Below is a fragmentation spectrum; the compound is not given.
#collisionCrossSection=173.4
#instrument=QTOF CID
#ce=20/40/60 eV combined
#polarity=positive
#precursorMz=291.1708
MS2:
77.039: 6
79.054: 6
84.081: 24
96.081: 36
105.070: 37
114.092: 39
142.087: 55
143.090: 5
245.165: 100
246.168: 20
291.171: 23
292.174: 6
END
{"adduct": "[M+H]+", "formula": "C16H22N2O3", "smiles": "Cc1ccccc1CNC(=O)CN1CCCC1(C)C(=O)O", "name": "2-methyl-1-({[(2-methylphenyl)methyl]carbamoyl}methyl)pyrrolidine-2-carboxylic acid"}
